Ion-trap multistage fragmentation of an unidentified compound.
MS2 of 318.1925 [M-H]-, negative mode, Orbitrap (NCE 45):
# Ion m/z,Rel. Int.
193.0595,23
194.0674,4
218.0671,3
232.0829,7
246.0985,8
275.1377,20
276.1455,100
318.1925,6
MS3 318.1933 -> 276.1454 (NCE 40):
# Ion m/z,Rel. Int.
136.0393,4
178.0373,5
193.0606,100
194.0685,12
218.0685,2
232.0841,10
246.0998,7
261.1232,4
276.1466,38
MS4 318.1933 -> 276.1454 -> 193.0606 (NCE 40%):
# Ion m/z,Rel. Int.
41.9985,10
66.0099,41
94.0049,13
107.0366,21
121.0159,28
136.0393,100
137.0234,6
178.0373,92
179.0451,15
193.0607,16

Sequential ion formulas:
C16H24N5O2- -(C3H6)-> C13H18N5O2- -(C6H11)-> C7H7N5O2-
FORMULA	C16H25N5O2
SMILES	CC(C)n1c(NC2CCCCC2)nc2c1c(=O)n(C)c(=O)n2C
